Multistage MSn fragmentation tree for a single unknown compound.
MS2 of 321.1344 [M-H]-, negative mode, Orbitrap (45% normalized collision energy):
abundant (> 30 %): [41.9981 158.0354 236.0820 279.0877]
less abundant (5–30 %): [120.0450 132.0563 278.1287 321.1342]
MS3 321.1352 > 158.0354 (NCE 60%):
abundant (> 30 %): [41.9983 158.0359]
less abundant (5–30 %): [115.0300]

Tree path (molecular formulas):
C18H17N4O2- -(C10H13NO)-> C8H4N3O-
Q: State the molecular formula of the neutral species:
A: C18H18N4O2
Q: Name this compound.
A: Takinib
Q: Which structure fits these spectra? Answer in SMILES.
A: CCCn1c(NC(=O)c2cccc(C(N)=O)c2)nc2ccccc21
